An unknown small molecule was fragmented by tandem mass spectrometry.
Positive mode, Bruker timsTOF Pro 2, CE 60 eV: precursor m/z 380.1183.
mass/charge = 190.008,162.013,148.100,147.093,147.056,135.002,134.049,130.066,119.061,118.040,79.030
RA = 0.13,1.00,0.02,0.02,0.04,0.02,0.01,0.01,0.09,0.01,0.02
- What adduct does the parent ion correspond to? [M+H]+
- Give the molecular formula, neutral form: C19H17N5O2S
- Best-matching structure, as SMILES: c1(C(=O)N2CCCN(C(C)=O)c3ccccc32)cnc(-c2ncccn2)s1
- Which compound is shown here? 1-{5-[2-(pyrimidin-2-yl)-1,3-thiazole-5-carbonyl]-2,3,4,5-tetrahydro-1H-1,5-benzodiazepin-1-yl}ethan-1-one
